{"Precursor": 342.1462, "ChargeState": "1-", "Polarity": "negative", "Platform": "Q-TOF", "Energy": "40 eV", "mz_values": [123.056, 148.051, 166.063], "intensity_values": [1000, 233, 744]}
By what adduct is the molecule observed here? [M-H]-. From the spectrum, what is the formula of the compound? C18H21N3O4. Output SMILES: CCC(CNC(=O)c1c(C)c(C)n[nH]c1=O)(C(=O)O)c1ccccc1. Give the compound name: 2-{[(5,6-dimethyl-3-oxo-2,3-dihydropyridazin-4-yl)formamido]methyl}-2-phenylbutanoic acid.
